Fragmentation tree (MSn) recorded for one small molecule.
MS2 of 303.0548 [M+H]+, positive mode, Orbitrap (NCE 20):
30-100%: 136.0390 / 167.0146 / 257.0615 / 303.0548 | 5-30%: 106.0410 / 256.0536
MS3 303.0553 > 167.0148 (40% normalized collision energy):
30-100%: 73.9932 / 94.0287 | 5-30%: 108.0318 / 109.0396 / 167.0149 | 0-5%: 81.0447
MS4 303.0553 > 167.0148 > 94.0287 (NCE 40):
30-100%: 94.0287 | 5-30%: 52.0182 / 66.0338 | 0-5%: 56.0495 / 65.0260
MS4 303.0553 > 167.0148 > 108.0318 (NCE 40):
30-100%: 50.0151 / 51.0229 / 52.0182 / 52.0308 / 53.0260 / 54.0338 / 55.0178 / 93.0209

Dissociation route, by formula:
C13H11N4O3S+ -(C7H6NO2)-> C6H5N3OS+ -(CHN2S)-> C5H4NO+
C13H11N4O3S+ -(C7H6NO2)-> C6H5N3OS+ -(CHNS)-> C5H4N2O+
Neutral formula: C13H10N4O3S. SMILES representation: O=[N+]([O-])c1ccc(CSc2n[nH]c(-c3ccco3)n2)cc1.
